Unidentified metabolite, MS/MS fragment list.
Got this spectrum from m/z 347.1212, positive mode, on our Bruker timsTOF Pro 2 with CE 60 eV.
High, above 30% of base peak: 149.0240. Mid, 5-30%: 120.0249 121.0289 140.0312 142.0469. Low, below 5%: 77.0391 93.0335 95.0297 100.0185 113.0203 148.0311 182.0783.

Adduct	[M+H]+
Precursor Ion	C18H17F2N2O3+
Formula	C18H16F2N2O3
Groups	amide, aniline nitrogen, benzene ring, pyrrolidine, aryl fluoride
Smiles	O=C(NC1CCN(c2c(F)cccc2F)C1)c1cccc2c1OCO2
Name	N-[1-(2,6-difluorophenyl)pyrrolidin-3-yl]-1,3-dioxaindane-4-carboxamide
